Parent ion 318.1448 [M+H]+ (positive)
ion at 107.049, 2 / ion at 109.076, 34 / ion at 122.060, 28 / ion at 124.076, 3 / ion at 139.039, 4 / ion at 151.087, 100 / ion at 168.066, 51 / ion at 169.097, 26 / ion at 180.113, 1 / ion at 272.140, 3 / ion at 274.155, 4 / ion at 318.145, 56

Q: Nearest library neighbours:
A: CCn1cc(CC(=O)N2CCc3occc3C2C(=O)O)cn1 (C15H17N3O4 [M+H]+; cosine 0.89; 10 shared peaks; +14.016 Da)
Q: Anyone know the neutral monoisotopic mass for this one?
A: 317.1376
Q: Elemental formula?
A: C16H19N3O4
Q: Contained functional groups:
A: carboxylic acid, amide, furan, pyrazole
Q: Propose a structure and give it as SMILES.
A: Cc1nn(C)cc1CCC(=O)N1CCc2occc2C1C(=O)O
Q: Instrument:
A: Orbitrap ID-X
Q: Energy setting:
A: 20% (normalized)
